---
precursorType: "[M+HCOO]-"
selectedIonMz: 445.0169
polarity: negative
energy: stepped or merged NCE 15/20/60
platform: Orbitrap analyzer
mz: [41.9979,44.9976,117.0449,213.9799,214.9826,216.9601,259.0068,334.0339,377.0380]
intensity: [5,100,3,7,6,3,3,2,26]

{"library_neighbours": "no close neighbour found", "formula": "C16H18BrClN2O3", "fragments": "214.9826 C7H8BrN2O-, 44.9976 CHO2-", "smiles": "CCOC(=O)c1nc(Br)n(C(C)C)c1C(O)c1ccc(Cl)cc1"}
